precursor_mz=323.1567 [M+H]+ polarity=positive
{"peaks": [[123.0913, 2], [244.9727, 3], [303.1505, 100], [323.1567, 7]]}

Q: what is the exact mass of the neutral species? 322.1493
Give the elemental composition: C17H20F2N2O2
Unsaturation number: 8
Identify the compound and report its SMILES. NC(=O)c1cccc2c1CCCN2C(=O)C1CCC(F)(F)CC1
Which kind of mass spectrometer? Orbitrap ID-X
Which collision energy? NCE 20
